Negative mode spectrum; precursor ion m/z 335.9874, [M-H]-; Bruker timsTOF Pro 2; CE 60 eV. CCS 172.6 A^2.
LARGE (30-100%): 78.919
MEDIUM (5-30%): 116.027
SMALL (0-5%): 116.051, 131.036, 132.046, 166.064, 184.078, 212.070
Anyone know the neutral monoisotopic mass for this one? 336.9950
What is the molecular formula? C14H12BrNO4
Exercise: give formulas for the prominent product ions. 116.027 C8H4O-, 78.919 Br-
Which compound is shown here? (2R)-1-(7-bromo-1-benzofuran-2-carbonyl)pyrrolidine-2-carboxylic acid
Inferred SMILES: O=C(O)C1CCCN1C(=O)c1cc2cccc(Br)c2o1
